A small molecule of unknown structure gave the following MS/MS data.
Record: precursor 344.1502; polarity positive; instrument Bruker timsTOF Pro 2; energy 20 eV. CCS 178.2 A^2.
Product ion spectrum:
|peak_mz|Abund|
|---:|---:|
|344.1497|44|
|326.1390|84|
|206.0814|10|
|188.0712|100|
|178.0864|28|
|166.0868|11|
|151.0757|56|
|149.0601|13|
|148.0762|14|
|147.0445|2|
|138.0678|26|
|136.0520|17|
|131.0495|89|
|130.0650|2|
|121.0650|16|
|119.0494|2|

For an [M+H]+ ion, the uncharged species has mass 344.1502 - 1.0073 = 343.1429 Da.
How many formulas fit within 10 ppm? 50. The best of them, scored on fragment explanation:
C12H21N7O3S +0.8 ppm, 100%
C19H21NO5 +2.8 ppm, 100%
C17H23F2NO2S +3.4 ppm, 100%
C13H22N5O4P +5.8 ppm, 100%
C12H18FN7O4 +7.3 ppm, 82%
Result: C19H21NO5 (+2.8 ppm, RDBE 10). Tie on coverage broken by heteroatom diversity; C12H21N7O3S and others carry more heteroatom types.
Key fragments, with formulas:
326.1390 C19H20NO4+, loss of water (H2O)
188.0712 C11H10NO2+, loss of C8H12O3
178.0864 C10H12NO2+, loss of C9H10O3
151.0757 C9H11O2+, loss of C10H11NO3
148.0762 C9H10NO+, loss of C10H12O4
138.0678 C8H10O2+, loss of C11H12NO3
136.0520 C8H8O2+, loss of C11H14NO3
131.0495 C9H7O+, loss of C10H15NO4
121.0650 C8H9O+, loss of C11H13NO4
Which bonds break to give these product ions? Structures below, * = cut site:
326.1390 *C(=O)c1ccc(CCNC(=O)COc2ccc(C)cc2OC)cc1
188.0712 *CC(=O)NCCc1ccc(C(*)=O)cc1
151.0757 *COc1ccc(C)cc1OC
138.0678 *Oc1ccc(C)cc1OC
Taken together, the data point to 4-{2-[2-(2-methoxy-4-methylphenoxy)acetamido]ethyl}benzoic acid (C19H21NO5; COc1cc(C)ccc1OCC(=O)NCCc1ccc(C(=O)O)cc1).
